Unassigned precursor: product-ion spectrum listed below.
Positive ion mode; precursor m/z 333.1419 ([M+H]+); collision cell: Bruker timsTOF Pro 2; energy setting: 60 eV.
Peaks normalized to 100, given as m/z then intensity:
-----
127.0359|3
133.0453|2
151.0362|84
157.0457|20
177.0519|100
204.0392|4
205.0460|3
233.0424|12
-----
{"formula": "C18H18F2N2O2", "smiles": "c1cc(C(=O)N2CCC(N)CC2)ccc1Oc1ccc(F)cc1F"}
